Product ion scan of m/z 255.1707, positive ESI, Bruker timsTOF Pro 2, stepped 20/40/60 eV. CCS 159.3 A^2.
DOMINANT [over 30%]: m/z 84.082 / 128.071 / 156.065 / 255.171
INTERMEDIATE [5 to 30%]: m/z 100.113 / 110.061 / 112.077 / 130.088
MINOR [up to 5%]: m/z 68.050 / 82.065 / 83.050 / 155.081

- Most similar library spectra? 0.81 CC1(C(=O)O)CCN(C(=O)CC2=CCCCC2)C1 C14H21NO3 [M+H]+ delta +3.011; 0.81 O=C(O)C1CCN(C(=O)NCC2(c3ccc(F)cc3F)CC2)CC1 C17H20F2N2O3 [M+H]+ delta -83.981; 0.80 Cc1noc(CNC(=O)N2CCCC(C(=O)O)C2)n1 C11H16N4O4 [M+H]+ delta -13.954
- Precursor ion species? [M+H-CH3OH]+
- Deduce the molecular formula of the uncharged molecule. C14H26N2O4
- Compound: 1-[(2-ethyl-2-methoxybutyl)carbamoyl]-3-methylpyrrolidine-3-carboxylic acid
- Give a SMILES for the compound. CCC(CC)(CNC(=O)N1CCC(C)(C(=O)O)C1)OC
